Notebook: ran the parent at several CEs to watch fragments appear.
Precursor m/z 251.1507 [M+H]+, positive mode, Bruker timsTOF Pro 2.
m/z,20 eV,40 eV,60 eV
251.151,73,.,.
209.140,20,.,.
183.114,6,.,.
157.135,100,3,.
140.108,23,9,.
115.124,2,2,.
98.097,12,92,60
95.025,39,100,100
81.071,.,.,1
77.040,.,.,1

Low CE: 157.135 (C8H17N2O+) most intense. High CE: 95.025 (C4H3N2O+) most intense.
1. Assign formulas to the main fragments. 209.140 C10H17N4O+, 157.135 C8H17N2O+, 140.108 C8H14NO+, 98.097 C6H12N+, 95.025 C4H3N2O+
2. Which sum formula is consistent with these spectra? C12H18N4O2
3. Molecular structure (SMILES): CC(=O)N1CCC(CNC(=O)c2cn[nH]c2)CC1
